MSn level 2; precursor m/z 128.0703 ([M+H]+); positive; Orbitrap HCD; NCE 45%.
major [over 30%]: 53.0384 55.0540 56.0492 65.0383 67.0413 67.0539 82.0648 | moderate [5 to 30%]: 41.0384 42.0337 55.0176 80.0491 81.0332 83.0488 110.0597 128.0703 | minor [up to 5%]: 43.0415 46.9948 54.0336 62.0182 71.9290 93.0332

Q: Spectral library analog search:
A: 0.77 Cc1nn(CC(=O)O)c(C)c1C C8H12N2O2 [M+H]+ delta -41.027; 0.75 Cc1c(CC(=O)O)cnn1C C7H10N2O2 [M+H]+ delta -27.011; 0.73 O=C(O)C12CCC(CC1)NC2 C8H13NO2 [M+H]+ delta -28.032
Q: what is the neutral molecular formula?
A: C6H9NO2
Q: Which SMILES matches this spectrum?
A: O=C(O)C12CC(CN1)C2
